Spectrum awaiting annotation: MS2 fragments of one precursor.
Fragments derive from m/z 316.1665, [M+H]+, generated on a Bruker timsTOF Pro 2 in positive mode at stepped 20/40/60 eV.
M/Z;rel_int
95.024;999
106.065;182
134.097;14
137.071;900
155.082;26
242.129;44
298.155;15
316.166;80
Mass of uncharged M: 315.1583
Major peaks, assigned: 137.071 C7H9N2O+; 106.065 C7H8N+; 95.024 C4H3N2O+
Which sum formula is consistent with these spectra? C17H21N3O3
Annotated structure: CC(Cc1ccc(NC(=O)c2ccn(C(C)C)n2)cc1)C(=O)O
Name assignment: 2-methyl-3-{4-[1-(propan-2-yl)-1H-pyrazole-3-amido]phenyl}propanoic acid
